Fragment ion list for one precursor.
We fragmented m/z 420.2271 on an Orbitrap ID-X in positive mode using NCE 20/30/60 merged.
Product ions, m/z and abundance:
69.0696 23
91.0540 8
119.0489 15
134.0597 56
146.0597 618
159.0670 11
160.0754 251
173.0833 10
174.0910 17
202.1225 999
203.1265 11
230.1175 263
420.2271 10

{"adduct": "[M+H]+", "neutral_mass": "419.2209", "precursor_ion": "C25H30N3O3+", "fragments": "230.1175 C14H16NO2+, 202.1225 C13H16NO+, 160.0754 C10H10NO+, 146.0597 C9H8NO+, 134.0597 C8H8NO+", "formula": "C25H29N3O3", "rdbe": "13", "class": "Carboxylic acids and derivatives", "groups": "amide, lactam, methoxy, benzene ring, indole", "smiles": "COc1ccc2[nH]cc(CCNC(=O)C(CC(C)C)N3Cc4ccccc4C3=O)c2c1", "name": "EiM08-27871"}
